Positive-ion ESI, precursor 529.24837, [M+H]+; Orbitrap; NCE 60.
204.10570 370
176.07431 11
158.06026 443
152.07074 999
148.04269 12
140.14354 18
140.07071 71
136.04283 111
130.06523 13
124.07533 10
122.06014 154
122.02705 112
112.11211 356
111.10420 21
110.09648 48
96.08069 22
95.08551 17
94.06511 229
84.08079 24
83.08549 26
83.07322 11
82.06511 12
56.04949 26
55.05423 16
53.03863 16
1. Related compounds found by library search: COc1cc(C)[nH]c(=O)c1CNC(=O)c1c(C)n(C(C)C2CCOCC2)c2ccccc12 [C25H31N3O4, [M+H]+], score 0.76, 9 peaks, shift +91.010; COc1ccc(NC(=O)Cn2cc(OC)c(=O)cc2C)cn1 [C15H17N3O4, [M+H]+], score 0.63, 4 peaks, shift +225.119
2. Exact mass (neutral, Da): 528.2406
3. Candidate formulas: C27H36N4O5S (+0.9 ppm), C31H36F3O2P (+1.1 ppm), C33H31F3N2O (+4.3 ppm), C17H37ClF4N8O2S (+4.9 ppm); 164 CHNOPSFCl formulas within 5 ppm
4. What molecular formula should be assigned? C27H36N4O5S
5. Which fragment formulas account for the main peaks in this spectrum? 204.10570 C9H18NO2S+; 158.06026 C10H8NO+; 152.07074 C8H10NO2+; 112.11211 C7H14N+; 94.06511 C6H8N+
6. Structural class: Organoheterocyclic compounds > Indoles and derivatives > Indolecarboxylic acids and derivatives
7. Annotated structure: CCS(=O)(=O)N1CCC(C(C)n2c(C)c(C(=O)NCc3c(OC)cc(C)[nH]c3=O)c3ccccc32)CC1
